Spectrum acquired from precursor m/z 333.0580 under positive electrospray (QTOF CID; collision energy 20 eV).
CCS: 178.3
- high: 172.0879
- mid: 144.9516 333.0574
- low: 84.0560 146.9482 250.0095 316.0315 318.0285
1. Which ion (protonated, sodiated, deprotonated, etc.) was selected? [M+H]+
2. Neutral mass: 332.0499
3. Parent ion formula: C15H14ClN4OS+
4. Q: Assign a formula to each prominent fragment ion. 316.0315 C15H11ClN3OS+; 172.0879 C10H10N3+; 144.9516 C5H2ClOS+
5. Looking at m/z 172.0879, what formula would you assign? C10H10N3+
6. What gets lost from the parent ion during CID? H3N (ammonia) to 316.0315
7. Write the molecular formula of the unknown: C15H13ClN4OS
8. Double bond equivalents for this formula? 11
9. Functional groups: amide, benzene ring, thiophene, aryl chloride
10. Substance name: 5-chloro-N-[(5-methyl-1H-1,2,4-triazol-3-yl)(phenyl)methyl]thiophene-2-carboxamide
11. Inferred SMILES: Cc1nc(C(NC(=O)c2ccc(Cl)s2)c2ccccc2)n[nH]1
